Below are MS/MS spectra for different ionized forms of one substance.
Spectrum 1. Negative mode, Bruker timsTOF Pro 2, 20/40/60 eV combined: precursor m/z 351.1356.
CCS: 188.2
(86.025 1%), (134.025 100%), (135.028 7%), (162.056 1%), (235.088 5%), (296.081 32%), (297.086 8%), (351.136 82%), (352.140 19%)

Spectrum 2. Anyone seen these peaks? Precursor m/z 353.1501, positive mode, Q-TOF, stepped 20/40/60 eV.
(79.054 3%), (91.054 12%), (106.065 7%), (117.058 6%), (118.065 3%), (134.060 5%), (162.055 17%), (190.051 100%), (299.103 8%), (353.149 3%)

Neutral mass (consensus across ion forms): 352.1429 from 351.1356 as [M-H]-, 352.1428 from 353.1501 as [M+H]+
Q: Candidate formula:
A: C20H20N2O4
Q: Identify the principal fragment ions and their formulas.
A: from the [M-H]- precursor, 296.081 C16H12N2O4-, 235.088 C15H11N2O-, 134.025 C7H4NO2-
Q: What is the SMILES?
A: O(CC1CC1)c1ccccc1NC(=O)c1cccc(N2CCOC2=O)c1
